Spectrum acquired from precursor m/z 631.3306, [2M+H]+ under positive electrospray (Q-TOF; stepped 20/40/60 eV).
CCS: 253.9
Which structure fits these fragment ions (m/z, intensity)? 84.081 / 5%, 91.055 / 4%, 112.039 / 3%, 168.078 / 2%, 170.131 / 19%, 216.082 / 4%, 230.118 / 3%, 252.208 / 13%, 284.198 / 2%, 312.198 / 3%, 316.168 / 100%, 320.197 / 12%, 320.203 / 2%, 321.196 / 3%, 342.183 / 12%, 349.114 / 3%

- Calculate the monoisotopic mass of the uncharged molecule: 315.1617
- Looking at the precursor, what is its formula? C28H51N6O6S2+
- What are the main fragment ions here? 316.168 C14H26N3O3S+, 170.131 C8H16N3O+, 91.055 C7H7+, 84.081 C5H10N+
- The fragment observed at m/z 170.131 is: C8H16N3O+
- Telltale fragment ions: 84.081 = tetrahydropyridinium (piperidine type)
- State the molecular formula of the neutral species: C14H25N3O3S
- rdbe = 4
- Detected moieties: sulfonamide; urea; piperidine
- Identify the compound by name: 1-[1-(2-cyclopropylpropanesulfonyl)piperidin-3-yl]imidazolidin-2-one
- Inferred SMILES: CC(CS(=O)(=O)N1CCCC(N2CCNC2=O)C1)C1CC1
